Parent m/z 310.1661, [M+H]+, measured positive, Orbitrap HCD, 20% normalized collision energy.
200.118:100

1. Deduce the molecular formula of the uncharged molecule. C17H19N5O
2. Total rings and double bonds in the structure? 11
3. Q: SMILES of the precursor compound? Cc1ccc(OCC2CCN(c3ncccc3C#N)CC2)nn1
